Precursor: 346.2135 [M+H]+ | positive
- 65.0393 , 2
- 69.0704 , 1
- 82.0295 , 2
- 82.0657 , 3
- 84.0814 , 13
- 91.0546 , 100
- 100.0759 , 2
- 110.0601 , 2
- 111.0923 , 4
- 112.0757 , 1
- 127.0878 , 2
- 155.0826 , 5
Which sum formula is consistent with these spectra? C19H27N3O3
Key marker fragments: 91.0546 = benzyl/tropylium; 84.0814 = tetrahydropyridinium (piperidine type)
Any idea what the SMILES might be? O=C1NCCCCC1NC(=O)N1CCC(OCc2ccccc2)CC1
MS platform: Bruker timsTOF Pro 2
Energy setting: 60 eV
